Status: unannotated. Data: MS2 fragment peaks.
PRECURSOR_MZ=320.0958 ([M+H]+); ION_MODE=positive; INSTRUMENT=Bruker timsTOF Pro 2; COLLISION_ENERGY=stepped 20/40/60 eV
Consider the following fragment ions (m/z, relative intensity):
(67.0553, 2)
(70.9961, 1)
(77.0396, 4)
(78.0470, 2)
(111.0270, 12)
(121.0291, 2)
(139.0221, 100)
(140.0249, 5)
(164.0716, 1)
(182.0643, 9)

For [M+H]+ the neutral molecule weighs 320.0958 - 1.0073 = 319.0885.
Formula: C16H17NO4S, +2.2 ppm, RDBE 9 (one of 59 candidates at 10 ppm).
Top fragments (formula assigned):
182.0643 C9H12NOS+, loss of C7H6O3
139.0221 C7H7OS+, loss of C9H11NO3
111.0270 C6H7S+, loss of C10H11NO4
77.0396 C6H5+, loss of C10H13NO4S; phenyl
Substructures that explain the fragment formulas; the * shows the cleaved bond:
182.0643 *CCNC(=O)c1cc(C)sc1C
139.0221 *C(=O)c1cc(C)sc1C
111.0270 *c1cc(C)sc1C
77.0396 *c1ccc(*)cc1
Note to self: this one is Cc1cc(C(=O)NCCOc2ccc(C(=O)O)cc2)c(C)s1, C16H17NO4S.
